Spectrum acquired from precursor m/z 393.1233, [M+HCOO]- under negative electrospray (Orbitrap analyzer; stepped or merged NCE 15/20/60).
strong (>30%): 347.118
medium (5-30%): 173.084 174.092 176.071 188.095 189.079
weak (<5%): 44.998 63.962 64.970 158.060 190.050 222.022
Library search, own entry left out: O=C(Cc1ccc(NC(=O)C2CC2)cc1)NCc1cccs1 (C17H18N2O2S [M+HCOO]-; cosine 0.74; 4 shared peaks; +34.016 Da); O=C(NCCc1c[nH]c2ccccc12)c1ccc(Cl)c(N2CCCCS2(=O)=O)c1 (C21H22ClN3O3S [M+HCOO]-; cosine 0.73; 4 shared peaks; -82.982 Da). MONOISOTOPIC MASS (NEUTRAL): 348.1256. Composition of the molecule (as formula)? C16H20N4O3S. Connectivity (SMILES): Cn1ccc(CNS(=O)(=O)c2ccc3c(c2)C(C)(C)CC(=O)N3)n1.
